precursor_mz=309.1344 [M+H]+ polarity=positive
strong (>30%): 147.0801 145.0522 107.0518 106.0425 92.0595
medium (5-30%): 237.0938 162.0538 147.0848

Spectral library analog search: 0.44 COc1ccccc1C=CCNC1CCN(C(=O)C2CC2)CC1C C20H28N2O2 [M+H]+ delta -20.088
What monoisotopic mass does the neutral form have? 308.1273
Candidate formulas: C13H21FO7 (0.0 ppm), C17H16N4O2 (-0.7 ppm), C12H19F3N4S (-3.7 ppm); 36 CHNOPSFCl formulas within 10 ppm
Top-ranked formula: C17H16N4O2
Write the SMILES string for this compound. Oc1ccc(C(Cc2nc(-c3cnccn3)no2)C2CC2)cc1
MS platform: Bruker timsTOF Pro 2
Collision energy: 40 eV
CCS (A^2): 250.2
